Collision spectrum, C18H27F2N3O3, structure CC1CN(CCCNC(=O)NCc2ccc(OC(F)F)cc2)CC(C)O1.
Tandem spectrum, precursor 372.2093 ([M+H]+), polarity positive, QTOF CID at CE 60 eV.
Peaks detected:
Mz <- c(77.0389, 98.0968, 107.0499, 128.1077, 141.1034, 156.1392, 157.0468, 199.1452)
y <- c(26, 23, 1000, 89, 24, 24, 379, 43)
assignment <- c("C6H5+", "C6H12N+", NA, "C7H14NO+", "C7H13N2O+", "C9H18NO+", "C8H7F2O+", "C10H19N2O2+")
CCS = 183.8
